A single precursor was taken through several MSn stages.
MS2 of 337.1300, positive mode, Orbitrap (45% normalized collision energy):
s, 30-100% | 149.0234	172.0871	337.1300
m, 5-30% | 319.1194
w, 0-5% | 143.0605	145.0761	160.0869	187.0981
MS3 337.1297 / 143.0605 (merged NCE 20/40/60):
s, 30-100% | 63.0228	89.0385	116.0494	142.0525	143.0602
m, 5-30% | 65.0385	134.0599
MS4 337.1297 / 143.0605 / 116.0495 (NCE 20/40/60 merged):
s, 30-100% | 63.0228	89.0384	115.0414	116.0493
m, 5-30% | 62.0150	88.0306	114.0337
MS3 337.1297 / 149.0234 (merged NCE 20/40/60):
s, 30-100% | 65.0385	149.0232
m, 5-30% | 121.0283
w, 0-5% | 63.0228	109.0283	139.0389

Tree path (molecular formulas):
C18H17N4O3+, minus C9H10N2O3 gives C9H7N2+, minus CHN gives C8H6N+
C18H17N4O3+, minus C10H12N4 gives C8H5O3+
Question: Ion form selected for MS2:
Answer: [M+H]+
Question: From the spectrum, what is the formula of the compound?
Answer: C18H16N4O3
Question: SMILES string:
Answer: n1(C)cc(-c2ccc(CNC(=O)c3ccc4c(c3)OCO4)cn2)cn1
